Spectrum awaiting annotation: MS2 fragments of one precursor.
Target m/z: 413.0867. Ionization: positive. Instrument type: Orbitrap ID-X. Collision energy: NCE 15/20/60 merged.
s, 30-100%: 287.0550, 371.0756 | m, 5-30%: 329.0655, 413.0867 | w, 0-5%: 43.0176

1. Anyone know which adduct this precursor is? [M+H]+
2. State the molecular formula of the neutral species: C21H16O9
3. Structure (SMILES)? CC(=O)Oc1ccc(-c2oc3cc(OC(C)=O)cc(O)c3c(=O)c2OC(C)=O)cc1
4. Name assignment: 3,7,4'-Tri-O-Acetyl Kaempferol
5. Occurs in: Tetrapanax papyrifer
